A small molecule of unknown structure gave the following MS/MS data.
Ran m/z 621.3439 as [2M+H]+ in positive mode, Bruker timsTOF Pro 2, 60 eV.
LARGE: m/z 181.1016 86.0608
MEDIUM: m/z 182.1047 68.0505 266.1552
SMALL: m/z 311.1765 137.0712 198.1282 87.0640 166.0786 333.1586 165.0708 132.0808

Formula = C19H22N2O2
Rdbe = 10
Groups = amide; alcohol; secondary amine; benzene ring; pyrrolidine
Smiles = c1(C)cccc(-c2cccc(CNC(=O)C3CC(O)CN3)c2)c1
Name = (2R,4R)-4-hydroxy-N-({3'-methyl-[1,1'-biphenyl]-3-yl}methyl)pyrrolidine-2-carboxamide
